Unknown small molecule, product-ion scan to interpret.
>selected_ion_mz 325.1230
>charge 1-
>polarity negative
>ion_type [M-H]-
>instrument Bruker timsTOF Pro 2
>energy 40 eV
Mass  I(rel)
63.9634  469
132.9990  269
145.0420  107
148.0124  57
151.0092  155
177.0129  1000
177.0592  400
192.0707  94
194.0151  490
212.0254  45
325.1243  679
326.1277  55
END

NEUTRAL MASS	326.1300
PRECURSOR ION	C15H21N2O4S-
FRAGMENTS	194.0151 C8H6N2O2S-; 177.0129 C8H5N2OS-; 63.9634 O2S-
FORMULA	C15H22N2O4S
RDBE	6
GROUPS	amide; sulfonamide; benzene ring
SMILES	CC1(CS(=O)(=O)NCc2cccc(C(N)=O)c2)CCOCC1
